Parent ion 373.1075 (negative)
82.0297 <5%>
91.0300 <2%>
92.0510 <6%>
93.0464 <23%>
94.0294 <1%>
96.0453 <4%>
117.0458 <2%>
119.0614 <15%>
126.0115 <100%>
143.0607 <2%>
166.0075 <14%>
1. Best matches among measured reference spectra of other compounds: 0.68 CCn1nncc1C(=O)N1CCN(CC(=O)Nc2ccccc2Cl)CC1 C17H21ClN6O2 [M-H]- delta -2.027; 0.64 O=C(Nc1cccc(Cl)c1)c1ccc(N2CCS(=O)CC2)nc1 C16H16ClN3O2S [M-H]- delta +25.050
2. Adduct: [M-H]-
3. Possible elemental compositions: C10H21Cl2FN8O2 (-0.2 ppm), C18H19ClN4O3 (+0.6 ppm), C10H20ClF5N4O3 (+1.0 ppm), C9H24ClN8O2PS (-5.7 ppm), C13H16F6N4O2 (-7.9 ppm); 127 CHNOPSFCl formulas within 10 ppm
4. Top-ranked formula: C18H19ClN4O3
5. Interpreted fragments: 166.0075 C8H5ClNO-; 126.0115 C6H5ClN-; 119.0614 C7H7N2-; 93.0464 C5H5N2-; 92.0510 C6H6N-
6. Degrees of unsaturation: 11
7. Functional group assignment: carboxylic acid, amide, tertiary amine, benzene ring, pyridine, piperazine, aryl chloride
8. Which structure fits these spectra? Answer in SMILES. O=C(CN1CCN(c2cccc(C(=O)O)n2)CC1)Nc1ccc(Cl)cc1
9. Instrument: Bruker timsTOF Pro 2
10. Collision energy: 60 eV
11. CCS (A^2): 188.2
